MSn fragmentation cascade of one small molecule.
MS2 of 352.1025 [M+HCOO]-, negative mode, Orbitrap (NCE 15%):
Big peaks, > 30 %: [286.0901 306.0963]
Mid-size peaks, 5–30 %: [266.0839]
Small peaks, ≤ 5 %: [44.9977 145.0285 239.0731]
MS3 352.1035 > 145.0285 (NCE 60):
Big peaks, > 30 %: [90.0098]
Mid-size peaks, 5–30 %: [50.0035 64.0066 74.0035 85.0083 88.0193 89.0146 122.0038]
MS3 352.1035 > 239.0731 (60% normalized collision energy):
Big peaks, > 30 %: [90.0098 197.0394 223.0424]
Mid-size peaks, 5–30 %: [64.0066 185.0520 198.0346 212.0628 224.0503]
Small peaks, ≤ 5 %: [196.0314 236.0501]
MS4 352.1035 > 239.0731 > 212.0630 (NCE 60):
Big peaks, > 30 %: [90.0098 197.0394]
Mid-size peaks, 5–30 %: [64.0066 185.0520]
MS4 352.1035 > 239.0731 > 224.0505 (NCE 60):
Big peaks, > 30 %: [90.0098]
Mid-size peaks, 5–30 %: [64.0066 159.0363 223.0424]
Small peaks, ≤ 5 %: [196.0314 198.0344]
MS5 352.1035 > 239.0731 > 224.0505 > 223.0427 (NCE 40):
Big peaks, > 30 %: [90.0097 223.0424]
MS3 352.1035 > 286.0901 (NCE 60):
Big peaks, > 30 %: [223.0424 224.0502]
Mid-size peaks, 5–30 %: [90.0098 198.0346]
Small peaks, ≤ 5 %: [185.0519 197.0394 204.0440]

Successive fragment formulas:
C15H13F3N5O2- -(CH3FO2)-> C14H10F2N5-
Formula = C14H12F3N5
Smiles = Cn1ncc2c(NCCc3ccc(F)c(F)c3F)ncnc21
